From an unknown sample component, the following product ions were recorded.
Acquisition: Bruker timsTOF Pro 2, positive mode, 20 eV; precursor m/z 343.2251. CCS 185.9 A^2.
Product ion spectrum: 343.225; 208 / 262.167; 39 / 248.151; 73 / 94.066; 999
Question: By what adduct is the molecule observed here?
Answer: [M+H]+
Question: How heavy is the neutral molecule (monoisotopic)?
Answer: 342.2168
Question: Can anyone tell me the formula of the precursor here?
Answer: C18H27N6O+
Question: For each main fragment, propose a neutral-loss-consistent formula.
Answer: 262.167 C13H20N5O+, 248.151 C12H18N5O+, 94.066 C6H8N+
Question: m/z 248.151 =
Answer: C12H18N5O+
Question: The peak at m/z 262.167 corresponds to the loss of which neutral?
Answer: C5H7N
Question: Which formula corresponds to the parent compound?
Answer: C18H26N6O
Question: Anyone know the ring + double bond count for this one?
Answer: 9
Question: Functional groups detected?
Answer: amide; secondary amine; pyrrolidine; pyrimidine
Question: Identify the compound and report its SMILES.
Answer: CNC(=O)c1nc(C)c(C)c(N2CCC(NCc3ccn(C)c3)C2)n1
